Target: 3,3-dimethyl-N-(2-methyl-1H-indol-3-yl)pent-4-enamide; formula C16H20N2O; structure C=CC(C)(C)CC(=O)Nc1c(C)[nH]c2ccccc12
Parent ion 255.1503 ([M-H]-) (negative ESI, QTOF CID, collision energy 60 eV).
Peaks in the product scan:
92.052 [0.05] "C6H6N-"
102.036 [1.00]
116.052 [0.05] "C8H6N-"
117.046 [0.07]
129.043 [0.03]
130.056 [0.08] "C8H6N2-"
143.064 [0.08] "C9H7N2-"
145.078 [0.08] "C9H9N2-"
157.041 [0.26] "C9H5N2O-"
171.056 [0.08] "C10H7N2O-"
CCS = 162.0
